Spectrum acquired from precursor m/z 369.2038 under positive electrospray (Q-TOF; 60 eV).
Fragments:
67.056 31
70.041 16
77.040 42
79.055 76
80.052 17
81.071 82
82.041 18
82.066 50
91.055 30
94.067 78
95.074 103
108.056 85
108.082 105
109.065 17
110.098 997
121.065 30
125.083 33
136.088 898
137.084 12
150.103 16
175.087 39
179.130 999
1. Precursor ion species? [M+H]+
2. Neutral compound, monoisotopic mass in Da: 368.1961
3. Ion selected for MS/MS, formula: C19H25N6O2+
4. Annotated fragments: 179.130 C9H15N4+; 136.088 C7H10N3+; 110.098 C7H12N+
5. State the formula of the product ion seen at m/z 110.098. C7H12N+
6. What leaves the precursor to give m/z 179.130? C10H10N2O2
7. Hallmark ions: 77.040 = phenyl
8. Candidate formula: C19H24N6O2
9. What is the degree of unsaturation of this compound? 11
10. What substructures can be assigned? methoxy, tertiary amine, benzene ring, piperidine
11. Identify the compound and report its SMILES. COc1cc(-c2noc(CN3CCCC(Cn4cncn4)C3)n2)ccc1C
